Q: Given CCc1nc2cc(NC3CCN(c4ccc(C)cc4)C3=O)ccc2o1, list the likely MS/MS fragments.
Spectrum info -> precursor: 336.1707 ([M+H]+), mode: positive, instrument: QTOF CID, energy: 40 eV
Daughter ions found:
108.045 10
118.066 15 C8H8N+
120.082 87 C8H10N+
146.061 11 C9H8NO+
146.097 14 C10H12N+
161.072 22 C9H9N2O+
162.080 73 C9H10N2O+
174.056 10
174.092 26 C11H12NO+
189.103 100 C11H13N2O+
201.067 9 C11H9N2O2+
229.098 10 C13H13N2O2+
